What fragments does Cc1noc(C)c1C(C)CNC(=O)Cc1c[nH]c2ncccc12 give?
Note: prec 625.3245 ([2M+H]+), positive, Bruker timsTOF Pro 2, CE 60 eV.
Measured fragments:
|n|m/e|Abund (%)|annotation|
|---|---|---|---|
|1|97.067|14||
|2|131.061|62|C8H7N2+|
|3|138.094|12||
|4|159.055|23|C9H7N2O+|
|5|313.167|100|C17H21N4O2+|
